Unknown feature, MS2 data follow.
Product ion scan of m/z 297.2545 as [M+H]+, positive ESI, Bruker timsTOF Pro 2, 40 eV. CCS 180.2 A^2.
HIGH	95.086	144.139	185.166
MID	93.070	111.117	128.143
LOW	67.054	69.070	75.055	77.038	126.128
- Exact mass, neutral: 296.2464
- Molecular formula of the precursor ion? C17H33N2O2+
- List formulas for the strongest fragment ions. 185.166 C10H21N2O+, 144.139 C8H18NO+, 128.143 C8H18N+, 111.117 C8H15+, 95.086 C7H11+, 93.070 C7H9+, 75.055 C2H7N2O+, 69.070 C5H9+
- Can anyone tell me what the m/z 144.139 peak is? C8H18NO+
- Neutral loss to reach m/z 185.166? C7H12O
- So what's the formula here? C17H32N2O2
- Anyone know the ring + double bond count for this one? 3
- functional_groups: alcohol; urea
- Any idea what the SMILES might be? CN(C(=O)NCC1CCCCCC1)C1CCC(CO)CC1
